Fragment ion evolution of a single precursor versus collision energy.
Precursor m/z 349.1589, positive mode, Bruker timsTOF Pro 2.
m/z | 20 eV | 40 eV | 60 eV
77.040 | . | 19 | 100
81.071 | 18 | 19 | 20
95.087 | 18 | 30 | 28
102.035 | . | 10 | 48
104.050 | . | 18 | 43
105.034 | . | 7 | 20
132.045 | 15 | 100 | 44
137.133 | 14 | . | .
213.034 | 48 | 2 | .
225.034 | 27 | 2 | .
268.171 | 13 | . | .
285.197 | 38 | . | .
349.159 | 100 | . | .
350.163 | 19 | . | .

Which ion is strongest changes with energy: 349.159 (C18H25N2O3S+) at the low end, 77.040 (C6H5+) at the high end.
Fragmented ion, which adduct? [M+H]+. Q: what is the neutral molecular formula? C18H24N2O3S. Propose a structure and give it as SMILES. O=S(=O)(Cc1noc2ccccc12)N1CCCC1C1CCCCC1.
